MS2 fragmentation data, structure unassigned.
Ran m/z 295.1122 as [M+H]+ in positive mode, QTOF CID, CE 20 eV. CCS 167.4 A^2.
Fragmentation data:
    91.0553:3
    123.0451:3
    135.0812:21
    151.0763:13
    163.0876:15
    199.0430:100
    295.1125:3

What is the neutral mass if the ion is [M+H]+? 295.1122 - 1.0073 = 294.1049 Da.
Formula: C14H18N2O3S, +3.8 ppm, RDBE 7 (one of 39 candidates at 10 ppm).
Annotated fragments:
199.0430 C9H11O3S+, loss of C5H8N2
135.0812 C9H11O+, loss of C5H8N2O2S
Solution: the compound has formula C14H18N2O3S and SMILES CCOc1ccc(S(=O)(=O)n2nc(C)cc2C)cc1C.
